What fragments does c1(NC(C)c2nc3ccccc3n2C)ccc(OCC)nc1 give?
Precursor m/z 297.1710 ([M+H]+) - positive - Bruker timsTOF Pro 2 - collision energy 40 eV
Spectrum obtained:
m/z | 159.0921 | 133.0765 | 92.0502 | 131.0609 | 119.0611 | 137.0711 | 165.1028 | 144.0684
int | 100 | 20 | 6 | 6 | 4 | 4 | 3 | 2
Ion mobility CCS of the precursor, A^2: 176.7
